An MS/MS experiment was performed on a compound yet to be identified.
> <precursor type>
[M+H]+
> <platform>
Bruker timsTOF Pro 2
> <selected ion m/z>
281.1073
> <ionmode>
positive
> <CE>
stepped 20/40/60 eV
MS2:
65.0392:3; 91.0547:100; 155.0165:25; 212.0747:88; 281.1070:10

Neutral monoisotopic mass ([M+H]+): 281.1073 - 1.0073 = 280.1000 Da
Formula: C12H16N4O2S, +2.2 ppm, RDBE 7 (one of 28 candidates at 10 ppm).
Proposed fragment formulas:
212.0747 C10H14NO2S+, loss of C2H3N3
155.0165 C7H7O2S+, loss of C5H10N4
91.0547 C7H7+, loss of C5H10N4O2S
Fragment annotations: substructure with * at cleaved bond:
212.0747 *CCN(C)S(=O)(=O)c1ccc(C)cc1
155.0165 *S(=O)(=O)c1ccc(C)cc1
91.0547 *c1ccc(C)cc1
The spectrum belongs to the C12H16N4O2S compound Cc1ccc(S(=O)(=O)N(C)CCn2cnnc2)cc1.
